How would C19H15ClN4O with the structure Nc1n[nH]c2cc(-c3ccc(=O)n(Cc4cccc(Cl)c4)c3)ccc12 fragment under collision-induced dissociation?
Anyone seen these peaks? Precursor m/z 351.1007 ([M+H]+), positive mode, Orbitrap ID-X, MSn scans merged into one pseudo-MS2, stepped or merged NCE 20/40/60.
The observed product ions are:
63.0229 70
89.0385 149 C7H5+
90.0464 67 C7H6+
98.9996 86
102.0464 82
115.0542 51
116.0494 107
117.0573 49
125.0152 555 C7H6Cl+
128.0494 162
143.0604 77
155.0603 144
158.0713 61
170.0713 547
171.0791 256
197.0822 729 C11H9N4+
198.0901 999 C11H10N4+
225.0774 112 C12H9N4O+
226.0851 200 C12H10N4O+
351.1006 863 C19H16ClN4O+
